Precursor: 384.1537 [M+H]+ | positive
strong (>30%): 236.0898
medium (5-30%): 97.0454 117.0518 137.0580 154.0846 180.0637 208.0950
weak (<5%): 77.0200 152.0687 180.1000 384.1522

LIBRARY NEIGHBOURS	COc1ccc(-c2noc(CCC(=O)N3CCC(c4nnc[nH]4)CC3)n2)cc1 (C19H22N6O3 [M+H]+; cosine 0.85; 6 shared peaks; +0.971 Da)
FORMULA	C18H20F3N3O3
SMILES	COc1ccc(-c2noc(CCC(=O)N3CCCC(C(F)(F)F)C3)n2)cc1
INSTRUMENT	Bruker timsTOF Pro 2
COLLISION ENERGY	stepped 20/40/60 eV
CCS	187.2
